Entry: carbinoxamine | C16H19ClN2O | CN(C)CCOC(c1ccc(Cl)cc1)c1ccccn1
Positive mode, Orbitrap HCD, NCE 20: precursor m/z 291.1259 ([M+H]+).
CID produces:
202.0421 100 C12H9ClN+
167.0733 10 C12H9N+
72.0808 4 C4H10N+
291.1267 2 C16H20ClN2O+
